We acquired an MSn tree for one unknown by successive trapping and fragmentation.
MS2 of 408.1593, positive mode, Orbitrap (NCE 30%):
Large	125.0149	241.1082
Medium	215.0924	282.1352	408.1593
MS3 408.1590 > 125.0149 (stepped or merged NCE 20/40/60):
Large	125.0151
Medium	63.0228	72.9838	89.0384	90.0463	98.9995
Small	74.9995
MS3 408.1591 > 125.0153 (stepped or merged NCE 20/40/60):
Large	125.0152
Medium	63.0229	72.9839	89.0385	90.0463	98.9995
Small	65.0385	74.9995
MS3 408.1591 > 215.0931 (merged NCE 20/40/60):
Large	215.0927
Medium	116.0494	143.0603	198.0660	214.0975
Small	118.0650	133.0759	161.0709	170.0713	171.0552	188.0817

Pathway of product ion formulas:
C22H23ClN5O+ -(C15H17N5O)-> C7H6Cl+
C22H23ClN5O+ -(C15H17N5O)-> C7H6Cl+
C22H23ClN5O+ -(C11H12ClN)-> C11H11N4O+
Adduct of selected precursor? [M+H]+. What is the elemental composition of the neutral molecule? C22H22ClN5O. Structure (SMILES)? Cc1cc(C)c2c(n1)oc1c(N3CCN(Cc4ccc(Cl)cc4)CC3)ncnc12.
